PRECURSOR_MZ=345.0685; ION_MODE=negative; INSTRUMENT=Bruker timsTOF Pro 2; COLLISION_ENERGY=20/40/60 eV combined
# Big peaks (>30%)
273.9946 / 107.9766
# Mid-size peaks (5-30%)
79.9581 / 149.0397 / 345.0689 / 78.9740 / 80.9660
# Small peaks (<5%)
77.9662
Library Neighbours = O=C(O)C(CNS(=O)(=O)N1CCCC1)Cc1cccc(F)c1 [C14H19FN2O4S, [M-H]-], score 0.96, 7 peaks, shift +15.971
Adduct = [M-H]-
Neutral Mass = 346.0754
Formula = C14H19ClN2O4S
Fragments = 273.9946 C10H9ClNO4S-, 79.9581 O3S-, 78.9740 HNO2S-
Smiles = c1(Cl)ccc(CC(CNS(=O)(=O)N2CCCC2)C(=O)O)cc1
Name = 2-[(4-chlorophenyl)methyl]-3-[(pyrrolidine-1-sulfonyl)amino]propanoic acid
